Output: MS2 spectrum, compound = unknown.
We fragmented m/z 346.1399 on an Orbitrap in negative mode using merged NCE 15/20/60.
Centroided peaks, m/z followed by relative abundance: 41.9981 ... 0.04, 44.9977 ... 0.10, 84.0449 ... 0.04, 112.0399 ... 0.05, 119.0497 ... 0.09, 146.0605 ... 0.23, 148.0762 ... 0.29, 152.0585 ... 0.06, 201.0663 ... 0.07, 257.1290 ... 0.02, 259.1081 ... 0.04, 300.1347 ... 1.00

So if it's [M+HCOO]-, the molecule itself is 346.1399 - 44.9982 = 301.1417 Da.
Filtering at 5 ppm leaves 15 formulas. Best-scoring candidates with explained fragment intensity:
C10H20N7O2P +0.3 ppm, 48%
C11H20ClN7O -0.3 ppm, 48%
C9H16FN9O2 +2.0 ppm, 50%
C16H19N3O3 -3.1 ppm, 100%
C8H21ClFN7O2 -4.1 ppm, 68%
Given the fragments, C16H19N3O3 is the most plausible formula (-3.1 ppm; RDBE 9).
Given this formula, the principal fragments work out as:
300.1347 C16H18N3O3-, loss of formic acid from the adduct (CH2O2)
259.1081 C14H15N2O3-, loss of C3H5NO2
152.0585 C7H8N2O2-, loss of C10H12NO3
148.0762 C9H10NO-, loss of C8H10N2O4
146.0605 C9H8NO-, loss of C8H12N2O4
119.0497 C8H7O-, loss of C9H13N3O4
41.9981 CNO-, loss of C16H20N2O4; cyanate
Pieces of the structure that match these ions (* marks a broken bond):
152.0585 *C(=O)Nc1c(C)noc1CC
148.0762 *N1CCc2ccc(O)cc2C1
146.0605 *N1CCc2ccc(O)cc2C1
Our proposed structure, CCc1onc(C)c1NC(=O)N1CCc2ccc(O)cc2C1, matches the formula C16H19N3O3.
